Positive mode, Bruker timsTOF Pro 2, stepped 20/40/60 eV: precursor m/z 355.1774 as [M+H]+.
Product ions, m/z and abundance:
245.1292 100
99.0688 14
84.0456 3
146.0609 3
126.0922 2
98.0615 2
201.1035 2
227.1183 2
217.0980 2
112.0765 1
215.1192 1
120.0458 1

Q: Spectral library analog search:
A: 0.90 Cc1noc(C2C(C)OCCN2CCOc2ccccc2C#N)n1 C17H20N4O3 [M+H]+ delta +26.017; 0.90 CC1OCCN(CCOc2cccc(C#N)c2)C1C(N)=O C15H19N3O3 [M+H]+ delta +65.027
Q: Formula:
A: C19H22N4O3
Q: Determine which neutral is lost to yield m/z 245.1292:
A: C5H6N2O
Q: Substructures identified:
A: tertiary amine, nitrile, benzene ring, morpholine
Q: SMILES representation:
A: CC1OCCN(CCOc2ccccc2C#N)C1c1nc(C2CC2)no1
